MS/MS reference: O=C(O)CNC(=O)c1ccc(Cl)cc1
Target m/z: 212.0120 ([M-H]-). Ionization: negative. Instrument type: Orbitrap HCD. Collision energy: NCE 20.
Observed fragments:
- 111.0002	20
- 120.0449	7
- 132.0449	5
- 154.9898	3
- 168.0213	100
- 212.0111	37
